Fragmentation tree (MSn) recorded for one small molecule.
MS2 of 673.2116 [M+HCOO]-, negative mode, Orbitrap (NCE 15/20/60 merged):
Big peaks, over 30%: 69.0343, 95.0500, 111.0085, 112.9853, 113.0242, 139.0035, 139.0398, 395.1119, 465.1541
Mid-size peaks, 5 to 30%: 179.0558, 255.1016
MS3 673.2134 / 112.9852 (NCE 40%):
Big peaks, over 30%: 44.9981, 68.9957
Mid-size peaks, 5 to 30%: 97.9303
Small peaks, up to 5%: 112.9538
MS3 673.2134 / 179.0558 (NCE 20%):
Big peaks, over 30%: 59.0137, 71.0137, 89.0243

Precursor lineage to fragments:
C33H37O15-, minus C27H26O9 gives C6H11O6-
Q: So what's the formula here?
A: C32H36O13
Q: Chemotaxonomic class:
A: Phenylpropanoids and polyketides > Macrolides and analogues
Q: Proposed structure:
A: O=C1OCCc2ccc(O)c(c2)Oc2ccc(cc2)CCOC(=O)CC2C1=COC(OC1OC(CO)C(O)C(O)C1O)C2=CC
Q: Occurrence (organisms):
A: Fraxinus uhdei
